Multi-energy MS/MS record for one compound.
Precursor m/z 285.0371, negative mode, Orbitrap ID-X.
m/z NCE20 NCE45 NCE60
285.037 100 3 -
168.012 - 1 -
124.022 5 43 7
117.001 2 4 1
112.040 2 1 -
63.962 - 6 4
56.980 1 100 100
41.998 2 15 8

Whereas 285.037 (C11H13N2O3S2-) is the most intense fragment under gentle conditions, 56.980 (C2HS-) prevails under harsh ones.
{"adduct": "[M-H]-", "fragments": "124.022 C6H6NS-; 56.980 C2HS-; 41.998 CNO-", "formula": "C11H14N2O3S2", "smiles": "C1CCC1S(=O)(=O)NC(=O)c1cnc(C2CC2)s1"}
